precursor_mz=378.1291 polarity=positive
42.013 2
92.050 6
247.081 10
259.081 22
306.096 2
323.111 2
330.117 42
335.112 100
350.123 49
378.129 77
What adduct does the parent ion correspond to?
[M+H]+
What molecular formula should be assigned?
C16H14F3N7O
Identify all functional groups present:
benzene ring, morpholine, pyrimidine, trifluoromethyl
Report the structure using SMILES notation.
FC(F)(F)c1nc(N2CCOCC2)ncc1-c1nnnn1-c1ccccc1
MS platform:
Orbitrap ID-X
CE:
NCE 20%
